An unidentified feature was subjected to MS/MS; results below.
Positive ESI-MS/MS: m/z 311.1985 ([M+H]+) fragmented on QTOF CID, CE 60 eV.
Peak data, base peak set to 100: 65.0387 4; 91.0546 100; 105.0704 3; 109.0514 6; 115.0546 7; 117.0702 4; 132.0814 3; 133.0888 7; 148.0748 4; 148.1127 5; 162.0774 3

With [M+H]+ as the ion type, we get M = 311.1985 - 1.0073 = 310.1912.
At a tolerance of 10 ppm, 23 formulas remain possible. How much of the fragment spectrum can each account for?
C14H23FN6O -1.7 ppm, 100%
C17H22N6 +2.0 ppm, 100%
C14H26N6S -8.8 ppm, 100%
Coverage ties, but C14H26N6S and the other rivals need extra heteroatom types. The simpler C17H22N6 is right (+2.0 ppm; RDBE 10).
My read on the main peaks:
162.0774 C7H8N5+, loss of C10H15N
148.1127 C10H14N+, loss of C7H9N5
133.0888 C9H11N+, loss of C8H12N5
117.0702 C9H9+, loss of C8H14N6
115.0546 C9H7+, loss of C8H16N6
91.0546 C7H7+, loss of C10H16N6; benzyl/tropylium
65.0387 C5H5+, loss of C12H18N6
Portions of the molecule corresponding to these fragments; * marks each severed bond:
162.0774 *CNc1cc(C)nc2ncnn12
148.1127 *C(Cc1ccccc1)N(C)C
117.0702 *CC(*)Cc1ccccc1
115.0546 *CC(*)Cc1ccccc1
Confirmed: Cc1cc(NCC(Cc2ccccc2)N(C)C)n2ncnc2n1 (C17H22N6).
